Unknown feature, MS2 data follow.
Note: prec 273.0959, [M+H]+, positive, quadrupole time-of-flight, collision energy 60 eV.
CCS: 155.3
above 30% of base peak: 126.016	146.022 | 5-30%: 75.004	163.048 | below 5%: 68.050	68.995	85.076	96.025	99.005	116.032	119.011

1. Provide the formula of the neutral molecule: C11H11F3N4O
2. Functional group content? nitrile; urea; pyridine; trifluoromethyl
3. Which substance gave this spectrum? 3-(3-cyanopropyl)-1-[4-(trifluoromethyl)pyridin-2-yl]urea
4. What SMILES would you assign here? N#CCCCNC(=O)Nc1cc(C(F)(F)F)ccn1
